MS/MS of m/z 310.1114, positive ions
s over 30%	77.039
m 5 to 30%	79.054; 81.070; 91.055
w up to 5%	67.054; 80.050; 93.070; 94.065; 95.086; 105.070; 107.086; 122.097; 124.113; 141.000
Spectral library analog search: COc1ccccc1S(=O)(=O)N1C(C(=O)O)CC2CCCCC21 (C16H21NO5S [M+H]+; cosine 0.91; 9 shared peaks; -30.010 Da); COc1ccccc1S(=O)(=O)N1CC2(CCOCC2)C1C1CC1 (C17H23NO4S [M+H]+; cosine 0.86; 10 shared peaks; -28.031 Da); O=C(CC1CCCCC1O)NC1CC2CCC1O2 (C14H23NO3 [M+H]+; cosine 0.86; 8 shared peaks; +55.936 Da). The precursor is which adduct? [M+H]+. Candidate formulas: C15H19NO4S (+2.1 ppm), C11H19NO9 (-6.0 ppm), C15H20ClN3S (-8.2 ppm), C7H18ClF2N5O4 (+8.4 ppm), C12H23NO4S2 (-8.8 ppm); 42 CHNOPSFCl formulas within 10 ppm. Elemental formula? C15H19NO4S. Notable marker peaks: 77.039 = phenyl. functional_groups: carboxylic acid; sulfonamide; benzene ring; pyrrolidine. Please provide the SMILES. O=C(O)C1CC2CCCCC2N1S(=O)(=O)c1ccccc1. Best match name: 1-(benzenesulfonyl)-octahydro-1H-indole-2-carboxylic acid. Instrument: Bruker timsTOF Pro 2. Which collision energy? 60 eV. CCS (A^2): 161.1.
